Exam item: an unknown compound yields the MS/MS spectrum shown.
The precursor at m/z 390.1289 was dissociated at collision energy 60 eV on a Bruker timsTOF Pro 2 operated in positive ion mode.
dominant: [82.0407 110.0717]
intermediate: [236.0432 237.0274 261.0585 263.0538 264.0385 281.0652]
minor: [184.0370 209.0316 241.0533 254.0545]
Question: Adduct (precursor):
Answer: [M+H]+
Question: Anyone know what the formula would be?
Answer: C17H14F3N7O
Question: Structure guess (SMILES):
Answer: C(c1ncnn1CC)n1cnc2c(cnn2-c2cccc(C(F)(F)F)c2)c1=O
